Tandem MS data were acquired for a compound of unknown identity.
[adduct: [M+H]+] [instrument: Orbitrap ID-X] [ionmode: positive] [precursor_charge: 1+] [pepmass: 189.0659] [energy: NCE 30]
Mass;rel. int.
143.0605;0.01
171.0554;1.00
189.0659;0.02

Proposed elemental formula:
C10H8N2O2
Propose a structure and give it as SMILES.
O=C(O)c1ccccc1-c1ncc[nH]1
Which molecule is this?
2-(1H-imidazol-2-yl)benzoic acid
